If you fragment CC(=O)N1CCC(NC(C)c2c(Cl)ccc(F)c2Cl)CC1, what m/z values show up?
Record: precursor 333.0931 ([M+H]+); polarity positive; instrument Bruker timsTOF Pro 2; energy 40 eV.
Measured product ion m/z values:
major (>30%):
84.0811; 126.0919; 155.0066; 190.9835
moderate (5-30%):
120.0376; 135.0004; 136.0081; 170.9771
